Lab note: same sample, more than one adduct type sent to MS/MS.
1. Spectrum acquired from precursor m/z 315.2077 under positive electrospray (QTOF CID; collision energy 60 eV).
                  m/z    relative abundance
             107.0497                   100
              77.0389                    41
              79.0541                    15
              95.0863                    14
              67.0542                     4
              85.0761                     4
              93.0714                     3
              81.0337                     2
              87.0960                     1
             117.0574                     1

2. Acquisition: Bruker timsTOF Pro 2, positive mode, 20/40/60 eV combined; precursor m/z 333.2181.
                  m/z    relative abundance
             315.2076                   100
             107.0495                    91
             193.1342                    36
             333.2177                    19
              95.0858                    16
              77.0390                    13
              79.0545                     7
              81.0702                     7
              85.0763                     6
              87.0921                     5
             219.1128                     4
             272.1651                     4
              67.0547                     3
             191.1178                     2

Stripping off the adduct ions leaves 332.2110 from 315.2077 as [M+H-H2O]+, 332.2108 from 333.2181 as [M+H]+.
- What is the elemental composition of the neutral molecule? C19H28N2O3
- Formula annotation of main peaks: from the [M+H-H2O]+ precursor, 107.0497 C7H7O+; 95.0863 C7H11+; 79.0541 C6H7+; 77.0389 C6H5+; 67.0542 C5H7+
- Proposed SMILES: O=C(CC1(O)CCCCC1)N1CCN(Cc2cccc(O)c2)CC1
- Name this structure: 2-(1-hydroxycyclohexyl)-1-{4-[(3-hydroxyphenyl)methyl]piperazin-1-yl}ethan-1-one
